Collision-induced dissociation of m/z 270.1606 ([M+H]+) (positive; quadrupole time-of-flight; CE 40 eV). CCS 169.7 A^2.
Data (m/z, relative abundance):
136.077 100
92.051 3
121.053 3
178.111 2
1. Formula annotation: C16H19N3O
2. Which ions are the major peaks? 136.077 C8H10NO+; 121.053 C7H7NO+; 92.051 C6H6N+
3. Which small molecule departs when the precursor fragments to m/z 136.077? C8H10N2
4. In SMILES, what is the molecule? Oc1ccc(N2CCN(Cc3cccnc3)CC2)cc1
